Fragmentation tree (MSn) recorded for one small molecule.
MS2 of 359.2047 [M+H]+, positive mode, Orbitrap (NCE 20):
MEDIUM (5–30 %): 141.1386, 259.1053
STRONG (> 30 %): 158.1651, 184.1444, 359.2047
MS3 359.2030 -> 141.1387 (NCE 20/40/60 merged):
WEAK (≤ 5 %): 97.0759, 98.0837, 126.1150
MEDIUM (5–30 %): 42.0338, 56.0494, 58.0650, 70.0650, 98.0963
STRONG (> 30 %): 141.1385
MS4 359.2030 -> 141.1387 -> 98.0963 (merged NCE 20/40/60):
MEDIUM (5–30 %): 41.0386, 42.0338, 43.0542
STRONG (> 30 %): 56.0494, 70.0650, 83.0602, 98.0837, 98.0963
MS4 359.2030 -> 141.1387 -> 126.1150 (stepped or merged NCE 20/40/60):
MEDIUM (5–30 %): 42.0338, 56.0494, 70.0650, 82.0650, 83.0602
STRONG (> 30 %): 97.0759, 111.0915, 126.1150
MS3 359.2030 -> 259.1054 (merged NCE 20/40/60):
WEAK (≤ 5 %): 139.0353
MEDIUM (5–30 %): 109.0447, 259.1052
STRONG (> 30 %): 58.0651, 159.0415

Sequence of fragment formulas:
C17H26F3N4O+ -(C9H9F3N2O)-> C8H17N2+ -(C2H5N)-> C6H12N+
C17H26F3N4O+ -(C9H9F3N2O)-> C8H17N2+ -(CH3)-> C7H14N2+
C17H26F3N4O+ -(C5H12N2)-> C12H14F3N2O+
formula	C17H25F3N4O
smiles	CC(CN1CCN(C)CC1)NC(=O)NCc1cccc(C(F)(F)F)c1
name	3-[1-(4-methylpiperazin-1-yl)propan-2-yl]-1-{[3-(trifluoromethyl)phenyl]methyl}urea
